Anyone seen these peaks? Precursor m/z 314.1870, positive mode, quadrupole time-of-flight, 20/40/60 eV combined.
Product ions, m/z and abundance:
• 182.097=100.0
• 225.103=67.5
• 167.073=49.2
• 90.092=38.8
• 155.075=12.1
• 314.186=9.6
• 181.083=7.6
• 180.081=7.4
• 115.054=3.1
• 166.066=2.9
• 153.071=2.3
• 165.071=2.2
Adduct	[M+H]+
Formula	C18H23N3O2
Smiles	CCC(CO)NC(=O)NC(C)c1ccc(-c2cccnc2)cc1
